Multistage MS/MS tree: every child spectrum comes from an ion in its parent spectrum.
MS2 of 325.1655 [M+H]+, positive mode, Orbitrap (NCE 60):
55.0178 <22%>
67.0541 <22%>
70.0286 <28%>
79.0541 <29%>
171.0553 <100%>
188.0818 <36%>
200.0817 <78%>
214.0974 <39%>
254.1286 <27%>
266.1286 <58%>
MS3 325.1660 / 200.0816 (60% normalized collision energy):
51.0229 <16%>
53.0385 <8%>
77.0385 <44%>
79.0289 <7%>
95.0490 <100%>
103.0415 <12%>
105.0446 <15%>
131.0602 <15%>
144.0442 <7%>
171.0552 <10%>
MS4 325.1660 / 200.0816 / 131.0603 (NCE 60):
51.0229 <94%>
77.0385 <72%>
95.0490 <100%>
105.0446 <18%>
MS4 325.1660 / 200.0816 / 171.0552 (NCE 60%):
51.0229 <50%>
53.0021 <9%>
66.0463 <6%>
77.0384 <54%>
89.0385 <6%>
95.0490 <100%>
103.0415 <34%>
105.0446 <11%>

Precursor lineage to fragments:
C18H21N4O2+, minus C7H11NO gives C11H10N3O+, minus C3H3NO gives C8H7N2+
C18H21N4O2+, minus C7H11NO gives C11H10N3O+, minus CH3N gives C10H7N2O+
Formula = C18H20N4O2
Smiles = O=C1CC2(CCCN(c3nccc(Oc4ccccc4)n3)C2)CN1
